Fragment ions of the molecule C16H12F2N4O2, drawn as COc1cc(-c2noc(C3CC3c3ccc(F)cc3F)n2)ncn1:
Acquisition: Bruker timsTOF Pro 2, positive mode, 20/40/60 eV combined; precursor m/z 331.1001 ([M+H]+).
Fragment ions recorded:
Large, 30-100%: 331.1023 [C16H13F2N4O2+]
Medium, 5-30%: 127.0363 [C7H5F2+], 133.0458, 151.0416, 152.0462, 153.0519 [C9H7F2+], 163.0364, 181.0469
